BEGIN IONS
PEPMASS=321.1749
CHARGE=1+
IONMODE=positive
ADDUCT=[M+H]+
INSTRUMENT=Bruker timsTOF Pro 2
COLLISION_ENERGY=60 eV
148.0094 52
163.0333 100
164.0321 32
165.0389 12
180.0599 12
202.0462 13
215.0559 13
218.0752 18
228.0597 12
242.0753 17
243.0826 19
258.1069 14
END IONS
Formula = C16H24N4OS
Smiles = CCc1cc2c(N3CCCC(O)(CN(C)C)C3)ncnc2s1
